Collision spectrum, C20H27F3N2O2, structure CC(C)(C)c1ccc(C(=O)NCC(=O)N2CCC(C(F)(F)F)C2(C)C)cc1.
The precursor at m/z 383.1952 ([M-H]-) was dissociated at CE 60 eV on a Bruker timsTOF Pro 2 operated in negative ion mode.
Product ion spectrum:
ion at 104.0503, 0.048; ion at 106.0664, 0.338; ion at 126.0728, 0.306; ion at 133.1035, 0.050; ion at 156.0819, 1.000; ion at 157.0902, 0.145; ion at 172.1130, 0.751; ion at 216.1031, 0.106
Collision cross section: 199.3
